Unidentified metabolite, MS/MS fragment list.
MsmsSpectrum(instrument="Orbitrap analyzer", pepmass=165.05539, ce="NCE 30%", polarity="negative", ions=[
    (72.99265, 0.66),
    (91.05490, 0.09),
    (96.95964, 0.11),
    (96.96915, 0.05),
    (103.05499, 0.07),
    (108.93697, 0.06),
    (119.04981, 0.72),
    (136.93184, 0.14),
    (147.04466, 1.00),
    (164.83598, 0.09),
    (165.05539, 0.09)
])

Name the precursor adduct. [M-H]-
What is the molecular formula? C9H10O3
Propose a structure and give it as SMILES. c1ccccc1CC(O)C(=O)O
Name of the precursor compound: DL-3-Phenyllactic acid
